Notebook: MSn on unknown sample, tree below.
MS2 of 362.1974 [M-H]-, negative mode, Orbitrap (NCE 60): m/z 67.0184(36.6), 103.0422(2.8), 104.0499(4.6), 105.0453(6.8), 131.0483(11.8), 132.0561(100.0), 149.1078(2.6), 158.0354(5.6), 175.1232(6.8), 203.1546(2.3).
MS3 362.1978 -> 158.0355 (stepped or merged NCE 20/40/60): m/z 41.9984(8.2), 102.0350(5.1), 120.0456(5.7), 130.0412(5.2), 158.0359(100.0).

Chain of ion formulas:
C21H24N5O- -(C13H20N2)-> C8H4N3O-
Predicted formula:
C21H25N5O
2D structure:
O=C(Nc1ccc2[nH]ncc2c1)C1CCn2c(cnc2C2CCCCC2)C1
